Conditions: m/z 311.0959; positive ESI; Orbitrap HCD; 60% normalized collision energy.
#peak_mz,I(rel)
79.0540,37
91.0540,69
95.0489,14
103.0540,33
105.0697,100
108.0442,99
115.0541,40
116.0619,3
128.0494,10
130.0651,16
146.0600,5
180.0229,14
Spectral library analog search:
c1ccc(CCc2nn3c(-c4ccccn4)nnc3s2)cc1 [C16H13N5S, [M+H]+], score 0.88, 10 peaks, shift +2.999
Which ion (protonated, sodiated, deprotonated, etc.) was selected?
[M+H]+
What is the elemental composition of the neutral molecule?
C16H14N4OS
What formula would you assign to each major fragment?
105.0697 C8H9+; 103.0540 C8H7+; 91.0540 C7H7+; 79.0540 C6H7+
Tentative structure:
Cc1occc1-c1nnc2sc(CCc3ccccc3)nn12
